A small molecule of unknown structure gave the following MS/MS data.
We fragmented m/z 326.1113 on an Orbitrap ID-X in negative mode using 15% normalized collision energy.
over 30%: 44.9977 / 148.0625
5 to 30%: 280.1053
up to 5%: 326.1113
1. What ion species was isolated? [M+HCOO]-
2. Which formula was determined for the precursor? C12H16N5O6-
3. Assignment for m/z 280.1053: C11H14N5O4-
4. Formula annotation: C11H15N5O4
5. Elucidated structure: CNc1ncnc2c1ncn2C1OC(CO)C(O)C1O
6. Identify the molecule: N6-Methyladenosine
